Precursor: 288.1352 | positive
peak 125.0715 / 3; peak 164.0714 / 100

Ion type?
[M+H]+
Molecular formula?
C15H17N3O3
Canonical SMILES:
COC(=O)C(Cc1ccncc1)NC(=O)c1cccn1C
Instrument:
Bruker timsTOF Pro 2
Energy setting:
20 eV
CCS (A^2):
170.6
